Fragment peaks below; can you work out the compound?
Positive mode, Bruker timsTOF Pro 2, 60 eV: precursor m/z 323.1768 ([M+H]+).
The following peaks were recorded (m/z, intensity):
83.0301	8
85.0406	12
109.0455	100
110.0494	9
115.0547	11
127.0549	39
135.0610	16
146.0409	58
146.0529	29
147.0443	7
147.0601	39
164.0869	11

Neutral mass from [M+H]+: 323.1768 - 1.0073 = 322.1695 Da.
27 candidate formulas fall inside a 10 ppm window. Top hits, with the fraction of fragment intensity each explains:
C17H23FN2O3 +0.8 ppm, 100%
C10H23FN8OS -1.3 ppm, 55%
C17H26N2O2S -6.1 ppm, 52%
C15H20F2N6 -6.9 ppm, 92%
C13H19FN8O +9.1 ppm, 97%
Candidates C17H23FN2O3 and C13H19FN8O share identical fragment coverage; final call C17H23FN2O3 (+0.8 ppm, RDBE 7).
Key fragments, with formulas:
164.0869 C10H11FN+, loss of C7H13NO3
147.0601 C10H8F+, loss of C7H16N2O3
146.0529 C10H7F+, loss of C7H17N2O3
146.0409 C9H5FN+, loss of C8H19NO3
135.0610 C9H8F+, loss of C8H16N2O3
115.0547 C9H7+, loss of C8H17FN2O3
109.0455 C7H6F+, loss of C10H18N2O3; fluorobenzyl
85.0406 C3H5N2O+, loss of C14H19FO2
The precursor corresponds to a C17H23FN2O3 species with structure CCC(CC)(C(=O)O)C(=O)N1CC(N)C(c2ccccc2F)C1.
